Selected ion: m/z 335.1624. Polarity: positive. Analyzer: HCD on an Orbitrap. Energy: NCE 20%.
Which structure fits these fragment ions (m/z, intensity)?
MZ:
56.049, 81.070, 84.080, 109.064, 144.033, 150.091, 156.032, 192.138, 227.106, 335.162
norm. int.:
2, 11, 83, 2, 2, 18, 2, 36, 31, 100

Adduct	[M+H]+
Neutral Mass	334.1560
Formula	C17H23ClN4O
Groups	amide, piperidine, pyrimidine, aryl chloride
Smiles	C1=CCCC(C(=O)N2CCC(N(C)c3ncc(Cl)cn3)CC2)C1
